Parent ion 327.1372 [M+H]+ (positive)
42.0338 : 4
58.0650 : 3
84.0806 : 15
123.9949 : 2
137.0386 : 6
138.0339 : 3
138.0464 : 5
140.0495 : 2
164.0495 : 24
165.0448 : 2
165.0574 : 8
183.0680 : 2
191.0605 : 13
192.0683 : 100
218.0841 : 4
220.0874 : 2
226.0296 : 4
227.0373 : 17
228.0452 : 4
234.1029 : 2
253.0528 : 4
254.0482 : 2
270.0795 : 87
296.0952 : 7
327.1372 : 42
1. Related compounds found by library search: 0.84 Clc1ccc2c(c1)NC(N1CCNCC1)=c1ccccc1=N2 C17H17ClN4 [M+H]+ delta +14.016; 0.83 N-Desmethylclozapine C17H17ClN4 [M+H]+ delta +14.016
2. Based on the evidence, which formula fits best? C18H19ClN4
3. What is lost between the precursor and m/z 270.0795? C3H7N
4. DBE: 11
5. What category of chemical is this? Benzodiazepines / Dibenzodiazepines
6. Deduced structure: CN1CCN(C2=Nc3cc(Cl)ccc3Nc3ccccc32)CC1
7. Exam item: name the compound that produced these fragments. clozapine
8. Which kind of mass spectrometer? Orbitrap ID-X, MSn scans merged into one pseudo-MS2
9. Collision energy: merged NCE 20/30/40/45/60
